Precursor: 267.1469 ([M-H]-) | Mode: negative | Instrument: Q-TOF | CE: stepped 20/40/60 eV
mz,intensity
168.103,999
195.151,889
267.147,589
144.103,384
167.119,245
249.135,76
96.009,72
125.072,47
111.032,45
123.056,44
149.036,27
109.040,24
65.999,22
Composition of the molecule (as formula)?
C12H20N4O3
Detected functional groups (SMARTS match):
carboxylic acid, amide
SMILES:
C(C)(C)CC(C(=O)O)N(C)C(=O)c1cn(CC)nn1
